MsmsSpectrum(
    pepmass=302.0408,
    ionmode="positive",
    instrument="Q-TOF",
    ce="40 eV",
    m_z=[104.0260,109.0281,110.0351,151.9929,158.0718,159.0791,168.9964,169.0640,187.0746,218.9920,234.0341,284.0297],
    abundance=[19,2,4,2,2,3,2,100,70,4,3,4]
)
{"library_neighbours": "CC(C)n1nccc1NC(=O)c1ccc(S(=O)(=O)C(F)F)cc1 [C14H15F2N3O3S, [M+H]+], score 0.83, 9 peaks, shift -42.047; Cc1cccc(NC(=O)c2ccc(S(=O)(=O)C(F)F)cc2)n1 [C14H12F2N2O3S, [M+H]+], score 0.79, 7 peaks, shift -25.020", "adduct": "[M+H]+", "candidate_formulas": "C11H9F2N3O3S (+0.8 ppm), C9H11F4N3S2 (+1.6 ppm), C9H8F5N3OS (+9.0 ppm); 60 CHNOPSFCl formulas within 10 ppm", "formula": "C11H9F2N3O3S", "smiles": "O=C(Nc1cc[nH]n1)c1ccc(S(=O)(=O)C(F)F)cc1"}
